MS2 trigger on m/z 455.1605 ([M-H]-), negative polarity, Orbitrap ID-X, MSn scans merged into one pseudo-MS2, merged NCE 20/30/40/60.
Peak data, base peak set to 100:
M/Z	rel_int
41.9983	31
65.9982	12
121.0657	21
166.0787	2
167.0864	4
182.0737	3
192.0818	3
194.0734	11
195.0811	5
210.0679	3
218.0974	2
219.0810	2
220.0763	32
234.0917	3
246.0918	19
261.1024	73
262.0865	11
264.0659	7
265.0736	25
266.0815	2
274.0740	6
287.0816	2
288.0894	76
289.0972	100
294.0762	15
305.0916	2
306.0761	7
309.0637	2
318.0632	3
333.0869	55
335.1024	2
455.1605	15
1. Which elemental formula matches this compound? C27H24N2O5
2. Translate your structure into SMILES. Cc1noc(-c2ccc(-c3ccc(CC(=O)O)cc3)cc2)c1NC(=O)OC(C)c1ccccc1
